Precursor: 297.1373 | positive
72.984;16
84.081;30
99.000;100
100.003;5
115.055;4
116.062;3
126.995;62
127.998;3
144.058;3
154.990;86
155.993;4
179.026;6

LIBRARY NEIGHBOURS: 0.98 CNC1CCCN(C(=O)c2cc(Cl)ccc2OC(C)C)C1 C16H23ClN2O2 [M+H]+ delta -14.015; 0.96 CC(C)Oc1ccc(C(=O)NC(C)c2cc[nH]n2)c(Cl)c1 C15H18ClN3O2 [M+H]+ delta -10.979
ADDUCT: [M+H]+
NEUTRAL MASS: 296.1292
CANDIDATE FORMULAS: C15H21ClN2O2 (+2.9 ppm), C10H21FN4O3S (-6.1 ppm), C8H15F3N8O (-7.0 ppm); 29 CHNOPSFCl formulas within 10 ppm
FORMULA: C15H21ClN2O2
FRAGMENTS: 179.026 C10H8ClO+, 154.990 C7H4ClO2+, 126.995 C6H4ClO+, 99.000 C5H4Cl+, 84.081 C5H10N+
GROUPS: amide, primary amine, benzene ring, piperidine, aryl chloride
SMILES: CC(C)Oc1ccc(Cl)cc1C(=O)N1CCCC(N)C1
INSTRUMENT: Bruker timsTOF Pro 2
COLLISION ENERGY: 60 eV
CCS: 170.7
